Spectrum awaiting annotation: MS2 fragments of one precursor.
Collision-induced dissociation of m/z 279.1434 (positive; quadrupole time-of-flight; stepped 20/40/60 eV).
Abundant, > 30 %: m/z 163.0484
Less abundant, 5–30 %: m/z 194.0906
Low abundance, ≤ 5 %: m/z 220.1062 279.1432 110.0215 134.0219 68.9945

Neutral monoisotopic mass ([M+H]+): 279.1434 - 1.0073 = 278.1361 Da
Formula: C11H17F3N4O, +2.4 ppm, RDBE 4 (one of 14 candidates at 10 ppm).
Working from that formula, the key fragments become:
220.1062 C9H13F3N3+, loss of C2H5NO
194.0906 C7H11F3N3+, loss of C4H7NO
163.0484 C6H6F3N2+, loss of C5H12N2O
Fragmentation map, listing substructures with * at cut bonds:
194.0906 *N(C)Cc1cn(C)nc1C(F)(F)F
163.0484 *Cc1cn(C)nc1C(F)(F)F
Identity: 2-amino-N-methyl-N-{[1-methyl-3-(trifluoromethyl)-1H-pyrazol-4-yl]methyl}butanamide, C11H17F3N4O, structure CCC(N)C(=O)N(C)Cc1cn(C)nc1C(F)(F)F.
